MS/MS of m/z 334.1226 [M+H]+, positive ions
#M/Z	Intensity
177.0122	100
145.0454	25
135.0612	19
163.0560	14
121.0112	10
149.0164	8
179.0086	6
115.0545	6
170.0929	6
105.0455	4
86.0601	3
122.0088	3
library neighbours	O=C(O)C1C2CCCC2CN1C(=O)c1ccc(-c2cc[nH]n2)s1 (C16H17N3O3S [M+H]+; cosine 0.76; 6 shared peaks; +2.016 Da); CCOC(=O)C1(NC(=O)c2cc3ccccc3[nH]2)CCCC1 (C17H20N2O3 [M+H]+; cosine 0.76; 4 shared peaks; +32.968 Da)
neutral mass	333.1147
formula	C16H19N3O3S
fragments	177.0122 C8H5N2OS+; 149.0164 C7H5N2S+; 86.0601 C4H8NO+
smiles	O=C(NC(C(=O)O)C1CCCCC1)c1ccc(-c2cc[nH]n2)s1
name	2-cyclohexyl-2-{[5-(1H-pyrazol-3-yl)thiophen-2-yl]formamido}acetic acid
instrument	Bruker timsTOF Pro 2
collision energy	40 eV
ccs	180.1
